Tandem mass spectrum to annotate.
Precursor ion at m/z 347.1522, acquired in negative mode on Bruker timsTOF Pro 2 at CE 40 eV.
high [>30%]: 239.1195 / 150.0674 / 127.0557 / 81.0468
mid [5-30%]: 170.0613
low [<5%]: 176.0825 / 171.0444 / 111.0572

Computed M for [M-H]-: 347.1522 + 1.0073 = 348.1595
Accurate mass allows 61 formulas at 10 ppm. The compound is C20H20N4O2 (+2.4 ppm, 13 rings plus double bonds).
Reading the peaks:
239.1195 C15H15N2O-, loss of C5H4N2O
176.0825 C9H10N3O-, loss of C11H9NO
170.0613 C11H8NO-, loss of C9H11N3O
150.0674 C7H8N3O-, loss of C13H11NO
127.0557 C10H7-, loss of C10H12N4O2
81.0468 C4H5N2-, loss of C16H14N2O2
Substructures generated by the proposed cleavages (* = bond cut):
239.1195 *N1CCN(C(=O)c2cccc3ccccc23)CC1
176.0825 *CCN(CC*)C(=O)c1c[nH]c(C)n1
170.0613 *N(*)C(=O)c1cccc2ccccc12
127.0557 *c1cccc2ccccc12
The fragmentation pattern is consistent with Cc1nc(C(=O)N2CCN(C(=O)c3cccc4ccccc34)CC2)c[nH]1, formula C20H20N4O2.
